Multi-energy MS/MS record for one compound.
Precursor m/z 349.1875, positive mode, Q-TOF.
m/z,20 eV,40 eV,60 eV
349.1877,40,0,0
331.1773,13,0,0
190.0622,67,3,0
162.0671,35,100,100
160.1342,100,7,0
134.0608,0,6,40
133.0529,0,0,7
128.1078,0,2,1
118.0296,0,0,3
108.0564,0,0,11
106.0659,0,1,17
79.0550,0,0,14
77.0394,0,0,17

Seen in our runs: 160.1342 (C8H18NO2+) tops the low-energy scan, 162.0671 (C8H8N3O+) tops the high-energy scan.
What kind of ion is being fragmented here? [M+H]+. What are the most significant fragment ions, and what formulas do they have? 331.1773 C17H23N4O3+, 190.0622 C9H8N3O2+, 162.0671 C8H8N3O+, 160.1342 C8H18NO2+, 134.0608 C8H8NO+, 108.0564 C5H6N3+, 106.0659 C7H8N+, 79.0550 C6H7+. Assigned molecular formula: C17H24N4O4. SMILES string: COCC1CN(C(=O)Cc2c(C)[nH]c3ccnn3c2=O)CC(C)(C)O1.
